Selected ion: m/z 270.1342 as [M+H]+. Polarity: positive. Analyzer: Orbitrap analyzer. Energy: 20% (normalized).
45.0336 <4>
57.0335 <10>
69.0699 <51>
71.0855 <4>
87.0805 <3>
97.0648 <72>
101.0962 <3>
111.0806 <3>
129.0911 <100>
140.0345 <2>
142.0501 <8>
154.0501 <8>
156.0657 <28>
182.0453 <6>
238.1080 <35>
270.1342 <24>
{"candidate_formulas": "C10H20FNO6 (-2.0 ppm), C13H19NO5 (+2.2 ppm), C14H15N5O (-2.7 ppm); 7 CHNOPSFCl formulas within 5 ppm", "formula": "C13H19NO5", "precursor_ion": "C13H20NO5+", "fragments": "238.1080 C12H16NO4+, 156.0657 C7H10NO3+, 154.0501 C7H8NO3+, 142.0501 C6H8NO3+, 129.0911 C7H13O2+, 97.0648 C6H9O+, 69.0699 C5H9+, 57.0335 C3H5O+", "class": "Pyridines and derivatives / Hydropyridines", "smiles": "COC(O)(CC(C)C)C1Oc2cc(C)[nH]c(=O)c2O1", "name": "2-(1-hydroxy-1-methoxy-3-methylbutyl)-6-methyl-5H-[1,3]dioxolo[4,5-c]pyridin-4-one"}
